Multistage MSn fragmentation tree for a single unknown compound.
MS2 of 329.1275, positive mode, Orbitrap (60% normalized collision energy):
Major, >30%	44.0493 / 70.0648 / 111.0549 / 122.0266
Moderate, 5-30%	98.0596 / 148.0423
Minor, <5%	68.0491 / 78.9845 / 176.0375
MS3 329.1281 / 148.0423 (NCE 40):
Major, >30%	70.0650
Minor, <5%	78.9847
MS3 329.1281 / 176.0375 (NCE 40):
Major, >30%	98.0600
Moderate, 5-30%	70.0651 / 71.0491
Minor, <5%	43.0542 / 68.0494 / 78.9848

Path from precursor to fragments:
C13H21N4O4S+, minus C7H11N3O gives C6H10NO3S+
Q: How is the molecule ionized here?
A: [M+H]+
Q: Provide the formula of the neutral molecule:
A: C13H20N4O4S
Q: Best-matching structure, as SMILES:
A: Cc1ccc(OC2CCN(C(=O)CN(C)S(C)(=O)=O)C2)nn1
